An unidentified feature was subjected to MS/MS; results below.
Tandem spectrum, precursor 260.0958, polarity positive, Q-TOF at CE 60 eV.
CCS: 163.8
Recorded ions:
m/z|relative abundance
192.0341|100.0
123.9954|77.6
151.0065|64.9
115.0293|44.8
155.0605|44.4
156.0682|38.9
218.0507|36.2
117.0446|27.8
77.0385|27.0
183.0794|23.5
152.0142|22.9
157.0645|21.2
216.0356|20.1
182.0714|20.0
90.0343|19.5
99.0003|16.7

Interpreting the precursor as [M+H-H2O]+ gives M = 260.0958 + 17.0033, i.e. 277.0991 Da.
Formula: C14H16ClN3O, +3.2 ppm, RDBE 8 (one of 26 candidates at 10 ppm).
Top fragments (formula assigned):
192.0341 C9H7ClN3+, loss of C5H8
155.0605 C10H7N2+, loss of C4H8ClN
151.0065 C7H4ClN2+, loss of C7H11N
123.9954 C6H3ClN+, loss of C8H12N2
115.0293 C7H3N2+, loss of C7H12ClN
Substructure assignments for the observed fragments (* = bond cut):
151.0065 *c1ncc(Cl)c(C)c1C#N
123.9954 *c1ncc(Cl)c(C)c1*
115.0293 *c1cnc(*)c(C#N)c1C
Annotation: Clc1cnc(N2CCC(O)(C3CC3)C2)c(C#N)c1C, C14H16ClN3O
